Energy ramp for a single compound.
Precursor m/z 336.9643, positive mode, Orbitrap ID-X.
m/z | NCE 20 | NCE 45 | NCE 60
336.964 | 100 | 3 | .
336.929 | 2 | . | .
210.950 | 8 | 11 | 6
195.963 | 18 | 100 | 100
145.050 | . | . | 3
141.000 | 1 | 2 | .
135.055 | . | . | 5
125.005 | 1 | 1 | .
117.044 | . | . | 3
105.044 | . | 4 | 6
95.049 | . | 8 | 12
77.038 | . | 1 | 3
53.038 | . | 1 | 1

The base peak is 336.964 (C13H10BrN2O2S+) when the collision energy is low and 195.963 (C7H5BrN2+) when it is high.
1. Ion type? [M+H]+
2. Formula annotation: C13H9BrN2O2S
3. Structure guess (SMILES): O=S(=O)(c1ccccc1)n1ccc2cc(Br)cnc21
